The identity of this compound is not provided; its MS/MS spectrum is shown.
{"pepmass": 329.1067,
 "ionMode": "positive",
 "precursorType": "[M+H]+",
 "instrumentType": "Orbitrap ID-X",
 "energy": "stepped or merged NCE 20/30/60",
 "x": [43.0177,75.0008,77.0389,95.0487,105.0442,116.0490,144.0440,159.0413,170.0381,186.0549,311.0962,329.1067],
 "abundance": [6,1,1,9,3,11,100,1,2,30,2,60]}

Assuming [M+H]+, subtracting the adduct gives 329.1067 - 1.0073 = 328.0994 Da for the neutral.
Accurate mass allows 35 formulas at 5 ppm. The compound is C16H16N4O2S (+0.1 ppm, 11 rings plus double bonds).
Given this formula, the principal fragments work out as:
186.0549 C11H8NO2+, loss of C5H9N3S
144.0440 C9H6NO+, loss of C7H11N3OS
116.0490 C8H6N+, loss of C8H11N3O2S
Structure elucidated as Cc1onc(-c2ccccc2)c1C(=O)Nc1nnc(C(C)C)s1; its formula is C16H16N4O2S.
